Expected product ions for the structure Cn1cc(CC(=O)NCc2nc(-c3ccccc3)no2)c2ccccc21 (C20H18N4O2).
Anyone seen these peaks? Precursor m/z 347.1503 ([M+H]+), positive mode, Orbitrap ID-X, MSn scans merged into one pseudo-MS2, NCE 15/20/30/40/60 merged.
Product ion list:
77.0385 17 C6H5+
95.0490 16
103.0541 10
115.0541 6 C9H7+
128.0493 6 C9H6N+
143.0728 13 C10H9N+
144.0805 100 C10H10N+
347.1498 8 C20H19N4O2+
